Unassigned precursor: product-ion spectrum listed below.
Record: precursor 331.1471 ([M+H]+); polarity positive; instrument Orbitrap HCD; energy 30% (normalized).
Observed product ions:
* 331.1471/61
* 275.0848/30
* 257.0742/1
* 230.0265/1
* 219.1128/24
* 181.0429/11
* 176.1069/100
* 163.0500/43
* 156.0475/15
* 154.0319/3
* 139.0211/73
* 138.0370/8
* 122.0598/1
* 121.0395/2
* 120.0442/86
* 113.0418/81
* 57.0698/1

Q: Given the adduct [M+H]+, what is the neutral mass? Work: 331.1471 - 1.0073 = 330.1398 Da.
Mass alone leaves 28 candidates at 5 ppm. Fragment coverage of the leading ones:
C18H22N2O2S -1.1 ppm, 100%
C11H19FN8OS +3.5 ppm, 85%
C15H23FN2O3S -4.6 ppm, 93%
Fragments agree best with C18H22N2O2S, which has 9 rings plus double bonds and a -1.1 ppm error.
Given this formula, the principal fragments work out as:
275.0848 C14H15N2O2S+, loss of butene (C4H8)
219.1128 C12H15N2O2+, loss of C6H8S
176.1069 C11H14NO+, loss of C7H9NOS
163.0500 C8H7N2O2+, loss of C10H16S
139.0211 C7H7OS+, loss of C11H16N2O
120.0442 C7H6NO+, loss of C11H17NOS
113.0418 C6H9S+, loss of C12H14N2O2
Fragment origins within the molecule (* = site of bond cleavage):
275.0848 *Oc1ccc(C=NNC(=O)c2csc(C)c2C)cc1
219.1128 *C(=O)NN=Cc1ccc(OCC(C)C)cc1
176.1069 *N=Cc1ccc(OCC(C)C)cc1
163.0500 *Oc1ccc(C=NNC(*)=O)cc1
Structure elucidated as c1(C)c(C(=O)NN=Cc2ccc(OCC(C)C)cc2)csc1C; its formula is C18H22N2O2S.
